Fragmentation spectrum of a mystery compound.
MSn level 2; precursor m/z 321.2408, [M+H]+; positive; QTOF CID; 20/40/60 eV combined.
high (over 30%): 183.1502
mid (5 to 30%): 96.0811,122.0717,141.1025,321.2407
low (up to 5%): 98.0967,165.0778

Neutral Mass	320.2325
Precursor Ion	C16H29N6O+
Fragments	183.1502 C10H19N2O+, 165.0778 C7H9N4O+, 141.1025 C7H13N2O+, 122.0717 C6H8N3+, 98.0967 C6H12N+, 96.0811 C6H10N+
Formula	C16H28N6O
Rdbe	6
Smiles	CC(C)N1CCCC(CNC(=O)NCCNc2ncccn2)C1
Name	3-{[1-(propan-2-yl)piperidin-3-yl]methyl}-1-{2-[(pyrimidin-2-yl)amino]ethyl}urea
